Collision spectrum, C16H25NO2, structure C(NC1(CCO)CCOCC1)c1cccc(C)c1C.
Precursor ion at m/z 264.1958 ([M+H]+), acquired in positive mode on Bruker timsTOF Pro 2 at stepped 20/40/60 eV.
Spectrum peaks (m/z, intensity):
mz <- c(77.039, 79.054, 81.070, 91.054, 93.070, 99.081, 103.054, 104.062, 117.070, 119.086, 136.113, 264.197)
intensity <- c(90, 56, 78, 168, 68, 23, 36, 38, 39, 1000, 73, 124)
Ion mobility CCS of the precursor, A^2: 162.5
